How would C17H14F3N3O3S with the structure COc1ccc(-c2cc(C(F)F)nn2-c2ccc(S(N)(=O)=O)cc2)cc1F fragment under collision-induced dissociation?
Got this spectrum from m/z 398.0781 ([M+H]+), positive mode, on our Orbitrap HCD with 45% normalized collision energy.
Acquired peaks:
strong (>30%): 150.012 151.015 283.068 [C16H9F2N2O+] 303.074 [C16H10F3N2O+] 378.072 [C17H14F2N3O3S+]
